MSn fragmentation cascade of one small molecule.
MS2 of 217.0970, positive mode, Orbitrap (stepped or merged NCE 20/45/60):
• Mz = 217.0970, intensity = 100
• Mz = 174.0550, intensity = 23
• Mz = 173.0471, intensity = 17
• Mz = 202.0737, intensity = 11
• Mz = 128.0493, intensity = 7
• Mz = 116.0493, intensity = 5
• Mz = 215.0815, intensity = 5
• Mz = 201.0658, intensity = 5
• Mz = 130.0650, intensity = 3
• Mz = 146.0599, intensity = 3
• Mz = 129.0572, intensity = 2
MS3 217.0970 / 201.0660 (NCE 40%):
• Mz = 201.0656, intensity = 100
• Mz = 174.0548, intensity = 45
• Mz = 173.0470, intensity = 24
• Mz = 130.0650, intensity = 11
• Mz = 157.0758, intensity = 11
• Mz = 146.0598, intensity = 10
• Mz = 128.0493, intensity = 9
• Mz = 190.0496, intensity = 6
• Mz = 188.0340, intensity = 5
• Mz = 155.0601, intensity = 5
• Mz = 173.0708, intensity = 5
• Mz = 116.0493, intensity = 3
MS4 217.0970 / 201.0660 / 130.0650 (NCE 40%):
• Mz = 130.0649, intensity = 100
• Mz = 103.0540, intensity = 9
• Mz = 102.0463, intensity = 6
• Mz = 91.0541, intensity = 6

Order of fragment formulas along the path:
C12H13N2O2+, minus CH4 gives C11H9N2O2+, minus C2HNO2 gives C9H8N+
Q: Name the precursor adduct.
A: [M+H]+
Q: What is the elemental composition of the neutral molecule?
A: C12H12N2O2
Q: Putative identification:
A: 2-(dimethylamino)quinoline-4-carboxylic acid
Q: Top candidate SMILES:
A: CN(C)c1cc(C(=O)O)c2ccccc2n1
